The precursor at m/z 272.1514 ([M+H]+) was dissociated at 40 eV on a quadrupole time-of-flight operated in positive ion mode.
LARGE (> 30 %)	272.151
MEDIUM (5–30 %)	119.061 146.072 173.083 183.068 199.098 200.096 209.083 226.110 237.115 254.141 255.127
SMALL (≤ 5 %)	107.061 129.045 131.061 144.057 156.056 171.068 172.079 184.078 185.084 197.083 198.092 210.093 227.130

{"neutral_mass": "271.1433", "precursor_ion": "C14H18N5O+", "fragments": "255.127 C14H15N4O+, 254.141 C14H16N5+, 237.115 C14H13N4+, 226.110 C12H12N5+, 209.083 C12H9N4+", "neutral_losses": "H3N (ammonia) to 255.127; H2O (water) to 254.141", "formula": "C14H17N5O", "rdbe": "9", "groups": "alcohol, aniline nitrogen, pyridine, piperidine, pyrimidine", "smiles": "c1(N2CCCC(O)C2)ncc(-c2ccc(N)nc2)cn1"}
